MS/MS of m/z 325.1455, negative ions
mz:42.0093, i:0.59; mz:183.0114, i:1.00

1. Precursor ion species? [M-H]-
2. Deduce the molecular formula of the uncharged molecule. C13H22N6O2S
3. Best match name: N-(3-Azidopropyl)biotinamide
4. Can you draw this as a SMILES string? [N-]=[N+]=NCCCNC(=O)CCCCC1SCC2NC(=O)NC21
5. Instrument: Orbitrap ID-X
6. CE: NCE 60
